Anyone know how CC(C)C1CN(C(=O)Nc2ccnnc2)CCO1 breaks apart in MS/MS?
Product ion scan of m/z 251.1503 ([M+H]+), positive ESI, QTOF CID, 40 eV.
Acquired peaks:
122.036 100 C5H4N3O+
70.030 18 C3H4NO+
88.041 8 C3H6NO2+
97.041 5 C4H5N2O+
74.061 4 C3H8NO+
130.124 3 C7H16NO+
72.046 3 C3H6NO+
69.071 3 C5H9+
CCS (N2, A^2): 165.0
